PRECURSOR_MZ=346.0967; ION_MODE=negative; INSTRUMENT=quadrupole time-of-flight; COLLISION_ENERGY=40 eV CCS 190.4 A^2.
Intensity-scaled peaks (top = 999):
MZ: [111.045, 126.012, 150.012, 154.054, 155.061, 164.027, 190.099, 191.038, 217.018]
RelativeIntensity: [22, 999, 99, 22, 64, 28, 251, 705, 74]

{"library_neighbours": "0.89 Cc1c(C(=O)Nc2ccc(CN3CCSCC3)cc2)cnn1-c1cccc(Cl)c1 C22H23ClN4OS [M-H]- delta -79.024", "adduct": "[M-H]-", "formula": "C17H18ClN3O3", "precursor_ion": "C17H17ClN3O3-", "fragments": "217.018 C11H6ClN2O-, 191.038 C10H8ClN2-, 190.099 C10H12N3O-", "smiles": "Cc1c(C(=O)NC(C)(C(=O)O)C2CC2)cnn1-c1cccc(Cl)c1"}
